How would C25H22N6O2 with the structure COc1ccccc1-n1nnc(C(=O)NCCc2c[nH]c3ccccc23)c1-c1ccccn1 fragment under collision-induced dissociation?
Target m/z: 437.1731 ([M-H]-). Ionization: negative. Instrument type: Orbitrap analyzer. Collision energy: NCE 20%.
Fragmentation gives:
84.020,31.6
209.071,36.5
237.077,34.0
241.108,100.0
437.172,81.5
